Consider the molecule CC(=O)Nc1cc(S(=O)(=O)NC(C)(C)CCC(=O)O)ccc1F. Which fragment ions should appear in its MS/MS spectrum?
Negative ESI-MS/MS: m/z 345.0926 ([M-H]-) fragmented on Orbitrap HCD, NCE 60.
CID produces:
[pk 77.965 12.2; pk 79.981 20.9; pk 131.037 8.2; pk 132.045 10.3; pk 147.056 32.9; pk 189.013 28.8; pk 194.999 8.1; pk 211.018 100.0]
